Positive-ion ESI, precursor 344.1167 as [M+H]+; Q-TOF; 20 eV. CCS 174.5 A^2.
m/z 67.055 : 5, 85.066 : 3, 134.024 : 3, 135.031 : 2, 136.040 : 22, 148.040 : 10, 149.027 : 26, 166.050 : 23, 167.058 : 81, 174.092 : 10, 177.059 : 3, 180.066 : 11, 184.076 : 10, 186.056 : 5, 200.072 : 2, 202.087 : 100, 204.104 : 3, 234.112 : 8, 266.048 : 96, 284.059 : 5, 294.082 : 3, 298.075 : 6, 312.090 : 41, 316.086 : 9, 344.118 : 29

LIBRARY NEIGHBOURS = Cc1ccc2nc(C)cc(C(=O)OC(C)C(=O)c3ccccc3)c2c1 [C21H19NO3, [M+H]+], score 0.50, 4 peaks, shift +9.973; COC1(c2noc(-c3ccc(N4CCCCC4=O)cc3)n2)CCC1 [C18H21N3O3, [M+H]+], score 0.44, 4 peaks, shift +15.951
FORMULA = C15H21NO6S
FRAGMENTS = 312.090 C14H18NO5S+; 266.048 C12H12NO4S+; 167.058 C8H9NO3+
NEUTRAL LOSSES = CH4O (methanol) to 312.090
GROUPS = ester, phenol, methoxy, aniline nitrogen, sulfonamide, benzene ring
SMILES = C(C)OC(CS(=O)(=O)Nc1c(O)cccc1C(=O)OC)C1CC1
